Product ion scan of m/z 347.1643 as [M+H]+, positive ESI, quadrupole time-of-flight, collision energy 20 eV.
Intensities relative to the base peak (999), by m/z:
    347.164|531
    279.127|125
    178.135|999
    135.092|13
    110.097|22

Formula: C18H23ClN4O
Groups: amide; tertiary amine; benzene ring; piperidine; pyrazole; aryl chloride
Smiles: O=C(CCN1CCC(Cn2cccn2)CC1)Nc1ccccc1Cl
